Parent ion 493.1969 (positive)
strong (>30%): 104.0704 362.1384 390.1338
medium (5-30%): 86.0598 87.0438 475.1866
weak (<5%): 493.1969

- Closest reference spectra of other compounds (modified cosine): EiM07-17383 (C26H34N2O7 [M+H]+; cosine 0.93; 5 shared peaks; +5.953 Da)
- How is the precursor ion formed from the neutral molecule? [M+H]+
- Neutral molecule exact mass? 492.1897
- Candidate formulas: C27H28N2O7 (-0.1 ppm), C19H29F5N2O7 (+0.3 ppm), C21H30ClN8O2P (-4.4 ppm); 163 CHNOPSFCl formulas within 5 ppm
- Candidate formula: C27H28N2O7
- SMILES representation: O=C(O)CCCNC(=O)C(Cc1ccccc1)NC(=O)COc1ccc2c3c(c(=O)oc2c1)CCC3
- Instrument: Orbitrap ID-X
- Energy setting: NCE 20
